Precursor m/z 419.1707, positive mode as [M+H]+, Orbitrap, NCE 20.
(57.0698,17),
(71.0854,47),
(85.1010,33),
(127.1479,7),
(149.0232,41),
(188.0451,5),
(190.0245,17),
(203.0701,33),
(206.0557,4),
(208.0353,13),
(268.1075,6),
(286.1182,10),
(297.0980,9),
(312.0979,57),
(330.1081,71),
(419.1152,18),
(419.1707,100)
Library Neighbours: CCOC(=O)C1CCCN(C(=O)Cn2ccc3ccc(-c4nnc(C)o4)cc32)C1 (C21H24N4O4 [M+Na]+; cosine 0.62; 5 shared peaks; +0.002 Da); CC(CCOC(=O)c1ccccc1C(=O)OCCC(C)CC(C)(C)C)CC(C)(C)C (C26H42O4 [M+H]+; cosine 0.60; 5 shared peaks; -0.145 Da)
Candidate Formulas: C23H22N4O4 (-1.6 ppm), C17H31N4O2PS2 (+2.0 ppm), C15H24ClFN8O3 (-2.3 ppm), C21H21F3N4O2 (+4.2 ppm); 79 CHNOPSFCl formulas within 5 ppm
Formula: C23H22N4O4
Groups: carboxylic acid, amide, benzene ring, pyrazole
Smiles: OC(=O)C1=CC(c2ccccc2OCC)n2ncc(C(=O)Nc3cccc(C)c3)c2N1
